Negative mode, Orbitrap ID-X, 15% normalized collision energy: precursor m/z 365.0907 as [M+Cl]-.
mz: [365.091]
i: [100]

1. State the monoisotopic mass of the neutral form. 330.1214
2. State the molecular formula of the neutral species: C15H20F2N2O2S
3. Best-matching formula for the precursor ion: C15H20ClF2N2O2S-
